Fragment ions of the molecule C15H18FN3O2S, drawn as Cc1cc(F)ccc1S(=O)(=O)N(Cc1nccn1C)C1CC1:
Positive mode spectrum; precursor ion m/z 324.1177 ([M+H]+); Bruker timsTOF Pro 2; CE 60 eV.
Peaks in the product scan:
[
81.0457 | 0.054
83.0614 | 0.033 <C4H7N2+>
95.0611 | 1.000
109.0455 | 0.031 <C7H6F+>
109.0767 | 0.078
122.0717 | 0.051 <C6H8N3+>
136.0875 | 0.042
]
CCS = 167.7
